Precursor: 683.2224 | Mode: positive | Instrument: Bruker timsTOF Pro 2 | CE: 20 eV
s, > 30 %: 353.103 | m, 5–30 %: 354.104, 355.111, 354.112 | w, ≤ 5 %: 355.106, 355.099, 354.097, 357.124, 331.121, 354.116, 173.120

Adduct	[2M+Na]+
Formula	C16H18N4O2S
Precursor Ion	C32H36N8NaO4S2+
Groups	amide, pyridine, thiophene, pyrazole
Smiles	O=C(NC(C)Cc1cccs1)c1cc(C)nc2c1c(=O)[nH]n2C
